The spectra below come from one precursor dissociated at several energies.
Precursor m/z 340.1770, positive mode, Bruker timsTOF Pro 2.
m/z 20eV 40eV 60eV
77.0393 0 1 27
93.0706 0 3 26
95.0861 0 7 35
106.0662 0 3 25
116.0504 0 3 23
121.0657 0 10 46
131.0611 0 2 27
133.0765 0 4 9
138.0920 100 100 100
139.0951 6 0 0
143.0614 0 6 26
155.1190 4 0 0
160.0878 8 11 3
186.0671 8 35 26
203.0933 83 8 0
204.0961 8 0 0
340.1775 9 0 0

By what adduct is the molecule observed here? [M+H]+
Note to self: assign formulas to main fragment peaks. 203.0933 C10H11N4O+; 186.0671 C10H8N3O+; 160.0878 C9H10N3+; 143.0614 C9H7N2+; 138.0920 C8H12NO+; 121.0657 C8H9O+; 106.0662 C7H8N+; 95.0861 C7H11+
Give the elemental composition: C18H21N5O2
What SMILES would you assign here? O=C1CC2(NC(=O)Nc3cnn(-c4ccccc4)c3)CCCCC2N1
Structure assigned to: rac-1-[(3aR,7aS)-2-oxo-octahydro-1H-indol-3a-yl]-3-(1-phenyl-1H-pyrazol-4-yl)urea
